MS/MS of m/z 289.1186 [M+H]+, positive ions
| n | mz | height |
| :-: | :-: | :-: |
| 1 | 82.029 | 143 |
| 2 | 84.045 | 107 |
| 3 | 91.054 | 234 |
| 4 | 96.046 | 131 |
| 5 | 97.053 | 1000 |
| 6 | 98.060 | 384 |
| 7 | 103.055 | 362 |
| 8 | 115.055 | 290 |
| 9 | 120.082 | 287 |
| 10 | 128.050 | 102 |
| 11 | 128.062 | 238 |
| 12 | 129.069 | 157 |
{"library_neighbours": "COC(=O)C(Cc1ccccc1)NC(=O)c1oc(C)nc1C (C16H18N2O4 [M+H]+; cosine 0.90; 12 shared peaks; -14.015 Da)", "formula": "C15H16N2O4", "precursor_ion": "C15H17N2O4+", "fragments": "120.082 C8H10N+; 115.055 C9H7+; 103.055 C8H7+; 98.060 C5H8NO+; 97.053 C5H7NO+; 96.046 C5H6NO+; 91.054 C7H7+; 82.029 C4H4NO+", "diagnostic_ions": "120.082 = phenylalanine immonium; 91.054 = benzyl/tropylium", "smiles": "Cc1nc(C)c(C(=O)NC(Cc2ccccc2)C(=O)O)o1", "name": "(2R)-2-[(2,4-dimethyl-1,3-oxazol-5-yl)formamido]-3-phenylpropanoic acid", "instrument": "Bruker timsTOF Pro 2", "collision_energy": "60 eV", "ccs": "170.2"}
